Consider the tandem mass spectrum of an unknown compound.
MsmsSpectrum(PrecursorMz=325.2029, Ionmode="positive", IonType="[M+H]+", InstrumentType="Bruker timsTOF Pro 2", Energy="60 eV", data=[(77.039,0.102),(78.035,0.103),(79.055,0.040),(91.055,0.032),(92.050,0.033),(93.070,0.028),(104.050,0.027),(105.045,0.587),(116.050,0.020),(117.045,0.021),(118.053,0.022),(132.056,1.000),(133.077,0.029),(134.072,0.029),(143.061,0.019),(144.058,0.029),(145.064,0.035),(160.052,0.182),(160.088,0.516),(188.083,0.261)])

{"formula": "C19H24N4O", "rdbe": "10", "groups": "amide; pyridine; pyrazole", "smiles": "CCn1ncc2cc(C(=O)N3CC4(CCC4)C3C3CC3)c(C)nc21"}
